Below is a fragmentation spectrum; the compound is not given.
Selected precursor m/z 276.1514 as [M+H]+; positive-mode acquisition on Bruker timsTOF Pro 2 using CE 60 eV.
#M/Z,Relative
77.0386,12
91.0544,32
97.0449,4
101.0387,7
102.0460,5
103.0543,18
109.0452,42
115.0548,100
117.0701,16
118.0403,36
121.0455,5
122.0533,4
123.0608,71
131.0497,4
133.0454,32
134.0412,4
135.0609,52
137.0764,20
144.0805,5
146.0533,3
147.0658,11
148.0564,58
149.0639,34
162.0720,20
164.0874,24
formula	C15H18FN3O
smiles	C1CN(Cc2noc(C(C)C)n2)Cc2ccc(F)cc21
